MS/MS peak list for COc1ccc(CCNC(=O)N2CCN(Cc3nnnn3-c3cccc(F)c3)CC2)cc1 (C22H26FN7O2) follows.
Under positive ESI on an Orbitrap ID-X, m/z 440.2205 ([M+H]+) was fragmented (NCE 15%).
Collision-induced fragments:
99.0913 | 72 "C5H11N2+"
263.1414 | 100 "C12H16FN6+"
276.1707 | 37 "C15H22N3O2+"
